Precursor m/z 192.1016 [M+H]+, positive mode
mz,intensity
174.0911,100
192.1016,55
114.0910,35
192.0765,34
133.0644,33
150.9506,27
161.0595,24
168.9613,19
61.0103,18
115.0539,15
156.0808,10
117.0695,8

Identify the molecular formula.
C11H13NO2
Neutral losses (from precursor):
H2O (water) to 174.0911, CH5N (methylamine) to 161.0595, H4O2 (two waters) to 156.0808, C2H5NO2 (glycine) to 117.0695
Q: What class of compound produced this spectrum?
Organic acids and derivatives > Carboxylic acids and derivatives
What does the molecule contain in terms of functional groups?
carboxylic acid; secondary amine; benzene ring
Q: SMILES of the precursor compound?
c12ccccc1C(NC)(C(=O)O)CC2
MS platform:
Orbitrap ID-X
CE:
NCE 20
